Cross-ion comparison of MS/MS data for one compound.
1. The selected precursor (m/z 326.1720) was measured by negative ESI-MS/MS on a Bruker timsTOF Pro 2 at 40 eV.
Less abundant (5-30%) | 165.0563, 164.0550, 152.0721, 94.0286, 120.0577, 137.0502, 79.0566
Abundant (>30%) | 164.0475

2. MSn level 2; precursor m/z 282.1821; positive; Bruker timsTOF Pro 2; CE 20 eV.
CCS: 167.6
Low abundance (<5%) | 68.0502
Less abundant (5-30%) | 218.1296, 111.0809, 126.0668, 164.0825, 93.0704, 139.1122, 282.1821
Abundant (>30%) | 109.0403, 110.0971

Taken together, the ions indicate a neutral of 281.1738 from 326.1720 as [M+HCOO]-, 281.1748 from 282.1821 as [M+H]+.
1. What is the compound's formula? C14H23N3O3
2. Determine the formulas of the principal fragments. from the [M+H]+ precursor, 218.1296 C12H16N3O+; 126.0668 C5H8N3O+; 111.0809 C7H11O+; 110.0971 C7H12N+; 109.0403 C5H5N2O+
3. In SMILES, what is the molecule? CCOC1CC(O)(CNC(=O)c2cnn(C)c2)C1(C)C
